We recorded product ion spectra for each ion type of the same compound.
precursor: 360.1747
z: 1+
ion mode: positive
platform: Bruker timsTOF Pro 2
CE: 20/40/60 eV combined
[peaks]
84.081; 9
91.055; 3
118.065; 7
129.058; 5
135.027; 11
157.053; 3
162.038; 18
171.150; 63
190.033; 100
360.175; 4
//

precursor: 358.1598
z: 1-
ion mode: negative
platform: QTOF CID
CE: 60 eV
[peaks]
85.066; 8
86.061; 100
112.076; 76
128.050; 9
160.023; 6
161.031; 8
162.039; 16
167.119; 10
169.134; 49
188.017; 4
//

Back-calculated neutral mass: 359.1674 from 360.1747 as [M+H]+, 359.1671 from 358.1598 as [M-H]-.
Q: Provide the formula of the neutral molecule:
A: C19H25N3O2S
Q: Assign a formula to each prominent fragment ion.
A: from the [M-H]- precursor, 169.134 C9H17N2O-, 167.119 C9H15N2O-, 162.039 C9H8NS-, 112.076 C6H10NO-, 86.061 C4H8NO-
Q: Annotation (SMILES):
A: [nH]1cc(C(=O)N2CCC(NC(=O)C(C)C)CC2)c(-c2ccc(C)s2)c1
Q: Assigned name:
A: 2-methyl-N-{1-[4-(5-methylthiophen-2-yl)-1H-pyrrole-3-carbonyl]piperidin-4-yl}propanamide
